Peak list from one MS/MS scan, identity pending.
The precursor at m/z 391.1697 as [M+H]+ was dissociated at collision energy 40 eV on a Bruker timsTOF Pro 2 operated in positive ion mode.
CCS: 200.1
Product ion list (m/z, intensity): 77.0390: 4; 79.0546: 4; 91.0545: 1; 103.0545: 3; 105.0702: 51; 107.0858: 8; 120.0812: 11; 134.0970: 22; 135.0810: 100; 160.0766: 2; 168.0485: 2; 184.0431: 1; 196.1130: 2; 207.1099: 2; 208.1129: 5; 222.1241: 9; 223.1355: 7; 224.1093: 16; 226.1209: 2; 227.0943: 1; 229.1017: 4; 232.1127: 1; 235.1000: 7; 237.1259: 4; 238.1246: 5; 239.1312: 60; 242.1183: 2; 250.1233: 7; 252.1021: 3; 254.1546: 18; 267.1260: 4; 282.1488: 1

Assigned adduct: [M+H]+. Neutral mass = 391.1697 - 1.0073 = 390.1624 Da.
The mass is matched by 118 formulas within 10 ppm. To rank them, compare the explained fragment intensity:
C13H26N8O2S2 +1.0 ppm, 100%
C18H20F2N6O2 +2.2 ppm, 99%
C20H26N2O4S +2.8 ppm, 99%
C18H23FN6OS -3.5 ppm, 99%
C15H21F3N6O3 -0.8 ppm, 98%
While C20H26N2O4S and C13H26N8O2S2 explain an equal share of the peaks, the assignment goes to C20H26N2O4S (+2.8 ppm, RDBE 9).
Taking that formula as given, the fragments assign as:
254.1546 C17H20NO+, loss of C3H7NO3S
250.1233 C17H16NO+, loss of C3H11NO3S
135.0810 C9H11O+, loss of C11H16N2O3S
134.0970 C9H12N+, loss of C11H15NO4S
120.0812 C8H10N+, loss of C12H17NO4S
107.0858 C8H11+, loss of C12H16N2O4S
105.0702 C8H9+, loss of C12H18N2O4S
Cleavage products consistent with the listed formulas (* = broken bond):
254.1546 *c1cc(C)c(C)c(NC(=O)Cc2cc(C)ccc2*)c1
250.1233 *c1cc(C)c(C)c(NC(=O)Cc2cc(C)ccc2*)c1
135.0810 *Cc1cc(C)ccc1OC
120.0812 *Nc1cc(*)cc(C)c1C
Answer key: N-[5-(dimethylsulfamoyl)-2,3-dimethylphenyl]-2-(2-methoxy-5-methylphenyl)acetamide (C20H26N2O4S); SMILES COc1ccc(C)cc1CC(=O)Nc1cc(S(=O)(=O)N(C)C)cc(C)c1C
